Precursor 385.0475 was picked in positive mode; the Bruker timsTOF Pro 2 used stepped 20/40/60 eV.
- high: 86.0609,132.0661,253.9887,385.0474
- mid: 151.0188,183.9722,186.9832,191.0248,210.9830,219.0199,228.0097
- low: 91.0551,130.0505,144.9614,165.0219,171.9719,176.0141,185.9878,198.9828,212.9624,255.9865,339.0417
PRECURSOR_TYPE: [M+H]+. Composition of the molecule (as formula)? C15H14Cl2N4O4. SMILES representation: O=C(O)C1CN(C(=O)Nc2ccn(-c3ccc(Cl)cc3Cl)n2)CCO1.
